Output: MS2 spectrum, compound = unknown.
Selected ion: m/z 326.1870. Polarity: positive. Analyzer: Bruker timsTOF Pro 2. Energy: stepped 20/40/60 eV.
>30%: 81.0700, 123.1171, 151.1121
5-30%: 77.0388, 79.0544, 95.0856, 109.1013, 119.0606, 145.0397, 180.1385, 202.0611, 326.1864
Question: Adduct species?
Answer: [M+H]+
Question: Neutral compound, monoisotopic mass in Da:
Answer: 325.1790
Question: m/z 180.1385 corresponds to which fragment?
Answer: C11H18NO+
Question: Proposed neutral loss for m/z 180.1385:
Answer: C8H6N2O
Question: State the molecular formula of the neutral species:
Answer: C19H23N3O2
Question: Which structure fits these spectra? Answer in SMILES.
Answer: CC(C)=CC1C(C(=O)NCc2nc(-c3ccccc3)no2)C1(C)C
